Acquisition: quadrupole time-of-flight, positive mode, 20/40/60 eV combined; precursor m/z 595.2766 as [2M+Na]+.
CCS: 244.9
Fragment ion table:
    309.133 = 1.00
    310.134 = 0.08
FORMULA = C15H18N4O2
FRAGMENTS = 309.133 C15H18N4NaO2+
